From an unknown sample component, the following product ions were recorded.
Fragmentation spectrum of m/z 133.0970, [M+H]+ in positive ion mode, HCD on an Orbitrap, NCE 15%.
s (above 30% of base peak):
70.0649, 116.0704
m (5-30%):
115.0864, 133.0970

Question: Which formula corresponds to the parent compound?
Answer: C5H12N2O2
Question: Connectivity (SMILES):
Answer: NCCCC(N)C(=O)O
Question: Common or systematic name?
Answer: D-ornithine
